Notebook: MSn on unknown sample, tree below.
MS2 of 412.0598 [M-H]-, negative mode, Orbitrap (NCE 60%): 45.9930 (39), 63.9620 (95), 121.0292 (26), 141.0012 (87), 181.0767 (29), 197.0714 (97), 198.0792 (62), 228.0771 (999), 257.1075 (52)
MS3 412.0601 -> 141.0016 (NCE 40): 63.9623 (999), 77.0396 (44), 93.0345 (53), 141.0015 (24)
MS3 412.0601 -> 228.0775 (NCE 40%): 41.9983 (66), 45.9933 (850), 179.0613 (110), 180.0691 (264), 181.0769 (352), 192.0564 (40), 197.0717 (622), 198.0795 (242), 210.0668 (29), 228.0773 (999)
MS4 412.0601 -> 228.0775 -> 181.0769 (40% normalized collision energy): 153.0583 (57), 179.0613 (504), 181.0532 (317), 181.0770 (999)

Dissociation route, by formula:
C19H14N3O6S- -(C13H9N3O4)-> C6H5O2S-
C19H14N3O6S- -(C7H4O4S)-> C12H10N3O2- -(HNO2)-> C12H9N2-
Which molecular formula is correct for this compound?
C19H15N3O6S
Annotated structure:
Cc1cc([N+](=O)[O-])c(NS(=O)(=O)c2cccc(C(=O)O)c2)cc1-c1cccnc1
Which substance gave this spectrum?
Alofanib
